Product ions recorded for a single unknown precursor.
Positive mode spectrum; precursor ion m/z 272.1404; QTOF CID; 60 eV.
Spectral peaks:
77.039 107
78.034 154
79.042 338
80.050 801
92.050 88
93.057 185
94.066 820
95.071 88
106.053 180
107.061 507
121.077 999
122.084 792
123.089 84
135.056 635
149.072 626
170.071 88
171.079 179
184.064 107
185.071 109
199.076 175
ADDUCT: [M+H]+
FORMULA: C15H17N3O2
GROUPS: amide; methoxy; benzene ring; pyridine
SMILES: COc1cccc(NC(=O)c2ccc(N(C)C)nc2)c1
